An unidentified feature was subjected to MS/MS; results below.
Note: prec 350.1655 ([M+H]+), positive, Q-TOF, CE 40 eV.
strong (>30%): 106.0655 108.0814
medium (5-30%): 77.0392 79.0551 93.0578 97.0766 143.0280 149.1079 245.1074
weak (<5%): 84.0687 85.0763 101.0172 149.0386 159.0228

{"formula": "C16H23N5O2S", "smiles": "Cc1ncccc1CN1CCN(S(=O)(=O)c2cn(C)c(C)n2)CC1"}
